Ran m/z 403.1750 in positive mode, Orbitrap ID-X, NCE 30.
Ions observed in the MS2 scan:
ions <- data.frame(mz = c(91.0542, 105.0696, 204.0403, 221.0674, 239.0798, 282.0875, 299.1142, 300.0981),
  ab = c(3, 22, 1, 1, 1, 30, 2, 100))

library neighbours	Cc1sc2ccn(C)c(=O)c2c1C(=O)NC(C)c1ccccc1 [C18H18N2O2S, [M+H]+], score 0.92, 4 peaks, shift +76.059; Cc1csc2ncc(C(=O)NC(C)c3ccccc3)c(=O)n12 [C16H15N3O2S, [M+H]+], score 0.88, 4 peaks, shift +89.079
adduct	[M+H]+
candidate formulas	C22H26O7 (-0.3 ppm), C23H30O2S2 (-2.5 ppm), C13H20F2N10O3 (-2.7 ppm), C17H26F4O6 (+2.9 ppm), C23H22N4O3 (-3.6 ppm); 63 CHNOPSFCl formulas within 5 ppm
formula	C23H22N4O3
precursor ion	C23H23N4O3+
fragments	282.0875 C15H12N3O3+, 105.0696 C8H9+, 91.0542 C7H7+
rdbe	15
smiles	CC(NC(=O)c1cn(C)c2c(=O)n(Cc3ccccc3)c(=O)[nH]c12)c1ccccc1
